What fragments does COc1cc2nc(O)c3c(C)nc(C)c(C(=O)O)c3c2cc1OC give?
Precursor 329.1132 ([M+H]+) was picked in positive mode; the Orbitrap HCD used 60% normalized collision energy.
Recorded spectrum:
MAJOR (above 30% of base peak) | 313.0817 [C16H13N2O5+]	285.0868 [C15H13N2O4+]	269.0919 [C15H13N2O3+]
MODERATE (5-30%) | 297.0870 [C16H13N2O4+]	268.0839 [C15H12N2O3+]	267.0761 [C15H11N2O3+]	241.0970 [C14H13N2O2+]	240.0891 [C14H12N2O2+]	239.0813 [C14H11N2O2+]	223.0866 [C14H11N2O+]	212.0944
MINOR (below 5%) | 314.0890 [C16H14N2O5+]	299.0662 [C15H11N2O5+]	284.0792 [C15H12N2O4+]	256.0840 [C14H12N2O3+]	251.0813 [C15H11N2O2+]	225.1024 [C14H13N2O+]	224.0944 [C14H12N2O+]	211.0867	196.0993
